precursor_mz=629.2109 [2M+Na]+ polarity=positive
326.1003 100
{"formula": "C16H17NO5", "fragments": "326.1003 C16H17NNaO5+", "instrument": "Bruker timsTOF Pro 2", "collision_energy": "stepped 20/40/60 eV", "ccs": "238.8"}
